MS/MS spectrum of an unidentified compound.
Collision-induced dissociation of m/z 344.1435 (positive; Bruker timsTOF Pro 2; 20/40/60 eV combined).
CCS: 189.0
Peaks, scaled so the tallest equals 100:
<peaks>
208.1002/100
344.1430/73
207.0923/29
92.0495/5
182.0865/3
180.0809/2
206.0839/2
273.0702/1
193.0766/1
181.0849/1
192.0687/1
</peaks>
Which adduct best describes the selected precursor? [M+H]+
Provide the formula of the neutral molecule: C18H21N3O2S
Any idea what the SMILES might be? CCN(CC)S(=O)(=O)c1ccc(-c2cn3ccc(C)cc3n2)cc1
